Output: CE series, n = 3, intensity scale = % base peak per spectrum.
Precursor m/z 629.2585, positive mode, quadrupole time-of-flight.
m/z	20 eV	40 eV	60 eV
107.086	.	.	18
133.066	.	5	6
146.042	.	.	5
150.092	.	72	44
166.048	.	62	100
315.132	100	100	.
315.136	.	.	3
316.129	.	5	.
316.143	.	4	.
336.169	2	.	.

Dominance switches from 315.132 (C15H18F3N2O2+) to 166.048 (C6H7F3NO+) across the collision energy range.
Adduct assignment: [2M+H]+. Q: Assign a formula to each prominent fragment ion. 315.132 C15H18F3N2O2+, 166.048 C6H7F3NO+, 150.092 C9H12NO+. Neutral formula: C15H17F3N2O2. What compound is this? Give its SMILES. Cc1cccc(C(=O)NC2CC(=O)N(CC(F)(F)F)C2)c1C.
